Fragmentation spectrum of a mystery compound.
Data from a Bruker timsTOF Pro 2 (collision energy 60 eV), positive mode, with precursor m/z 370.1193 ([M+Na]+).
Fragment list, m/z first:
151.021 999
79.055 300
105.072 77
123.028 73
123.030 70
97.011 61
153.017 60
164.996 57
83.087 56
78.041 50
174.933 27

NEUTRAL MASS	347.1304
PRECURSOR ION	C17H21N3NaO3S+
FRAGMENTS	164.996 C9H2NaO2+, 151.021 C8H7OS+, 123.030 C6H5NO2+, 123.028 C7H7S+, 79.055 C6H7+
FORMULA	C17H21N3O3S
RDBE	9
GROUPS	amide, thioether, benzene ring, morpholine
SMILES	CSc1ccc(C(=O)N2CCOCC2c2noc(C(C)C)n2)cc1
